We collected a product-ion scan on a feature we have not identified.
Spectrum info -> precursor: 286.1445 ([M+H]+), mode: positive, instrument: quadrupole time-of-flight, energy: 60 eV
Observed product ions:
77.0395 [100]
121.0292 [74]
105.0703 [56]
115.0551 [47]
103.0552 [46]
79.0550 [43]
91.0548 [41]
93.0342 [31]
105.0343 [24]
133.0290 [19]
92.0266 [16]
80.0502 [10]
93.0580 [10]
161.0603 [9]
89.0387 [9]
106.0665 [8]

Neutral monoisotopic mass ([M+H]+): 286.1445 - 1.0073 = 285.1372 Da
At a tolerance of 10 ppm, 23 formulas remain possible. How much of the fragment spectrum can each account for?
C10H19N7OS +0.2 ppm, 100%
C17H19NO3 +2.6 ppm, 100%
C12H20ClN5O +5.6 ppm, 91%
C11H20N5O2P +6.2 ppm, 100%
C10H16FN7O2 +8.0 ppm, 100%
Rather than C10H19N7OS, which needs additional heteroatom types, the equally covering C17H19NO3 is selected (+2.6 ppm, RDBE 9).
Fragment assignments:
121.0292 C7H5O2+, loss of C10H15NO
115.0551 C9H7+, loss of C8H13NO3
105.0703 C8H9+, loss of C9H11NO3
103.0552 C8H7+, loss of C9H13NO3
91.0548 C7H7+, loss of C10H13NO3
79.0550 C6H7+, loss of C11H13NO3
77.0395 C6H5+, loss of C11H15NO3; phenyl
Here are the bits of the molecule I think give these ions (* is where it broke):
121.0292 *Oc1ccccc1C(*)=O
77.0395 *c1ccccc1*
Answer: C17H19NO3, C#CC1(O)CCN(C(=O)c2ccccc2OCC=C)CC1
